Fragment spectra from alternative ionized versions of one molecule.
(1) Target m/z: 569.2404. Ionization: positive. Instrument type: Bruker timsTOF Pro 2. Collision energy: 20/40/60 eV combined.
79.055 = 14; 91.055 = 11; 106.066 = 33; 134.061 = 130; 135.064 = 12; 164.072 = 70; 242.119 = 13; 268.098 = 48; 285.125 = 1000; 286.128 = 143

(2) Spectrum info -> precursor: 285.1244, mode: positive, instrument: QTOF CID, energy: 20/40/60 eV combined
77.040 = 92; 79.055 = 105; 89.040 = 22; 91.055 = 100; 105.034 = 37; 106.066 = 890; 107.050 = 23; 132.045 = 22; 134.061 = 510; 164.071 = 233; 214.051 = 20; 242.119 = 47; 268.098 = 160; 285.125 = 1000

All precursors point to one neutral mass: 284.1166 from 569.2404 as [2M+H]+; 284.1171 from 285.1244 as [M+H]+.
Question: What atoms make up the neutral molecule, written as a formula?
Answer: C16H16N2O3
Question: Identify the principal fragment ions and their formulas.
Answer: from the [M+H]+ precursor, 268.098 C16H14NO3+; 164.071 C9H10NO2+; 134.061 C8H8NO+; 106.066 C7H8N+; 79.055 C6H7+
Question: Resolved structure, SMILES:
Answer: NC(=O)c1ccc(CN2C(=O)C3CC=CCC3C2=O)cc1
Question: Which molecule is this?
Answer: 4-[(1,3-dioxo-2,3,3a,4,7,7a-hexahydro-1H-isoindol-2-yl)methyl]benzamide
